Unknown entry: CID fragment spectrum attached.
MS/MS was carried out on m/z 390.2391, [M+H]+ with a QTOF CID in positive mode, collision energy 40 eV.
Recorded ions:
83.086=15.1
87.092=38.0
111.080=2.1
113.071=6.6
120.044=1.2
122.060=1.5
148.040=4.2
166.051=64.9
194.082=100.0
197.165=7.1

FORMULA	C21H31N3O4
SMILES	Cc1c(C(=O)N2CCN(C(=O)CC3CCCC3)CC2)[nH]c(C)c1C(=O)OCC
